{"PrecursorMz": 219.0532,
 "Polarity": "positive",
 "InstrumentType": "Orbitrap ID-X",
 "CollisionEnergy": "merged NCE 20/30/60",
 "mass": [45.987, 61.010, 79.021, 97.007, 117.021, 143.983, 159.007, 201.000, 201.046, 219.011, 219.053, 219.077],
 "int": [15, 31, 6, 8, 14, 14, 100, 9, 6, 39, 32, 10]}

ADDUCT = [M]+
FORMULA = C11H9NO4
PRECURSOR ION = C11H9NO4+
GROUPS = carboxylic acid, benzene ring, indole
SMILES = O=C(O)c1cc2cc3c(cc2[nH]1)OCCO3
